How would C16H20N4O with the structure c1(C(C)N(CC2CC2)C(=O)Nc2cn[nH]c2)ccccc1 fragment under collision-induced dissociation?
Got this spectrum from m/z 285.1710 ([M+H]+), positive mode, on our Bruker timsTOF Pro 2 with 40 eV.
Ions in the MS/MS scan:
**Abundant (over 30%)** 105.070 110.035
**Less abundant (5 to 30%)** 77.038 79.054 103.054
**Low abundance (up to 5%)** 71.049 72.081 84.056 117.070 134.097
